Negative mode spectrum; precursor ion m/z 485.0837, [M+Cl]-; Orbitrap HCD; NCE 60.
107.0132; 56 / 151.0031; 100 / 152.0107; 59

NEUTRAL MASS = 450.1162
FORMULA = C21H22O11
FRAGMENTS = 152.0107 C7H4O4-; 151.0031 C7H3O4-; 107.0132 C6H3O2-
CLASS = Flavonoid glycosides
NAME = Astilbin
SMILES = c1c(O)cc2c(c1O)C(=O)C(OC1OC(C)C(O)C(O)C1O)C(c1ccc(O)c(O)c1)O2
REPORTED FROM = Smilax glabra, Vitis vinifera, Hypericum perforatum, Engelhardia roxburghiana and 18 more
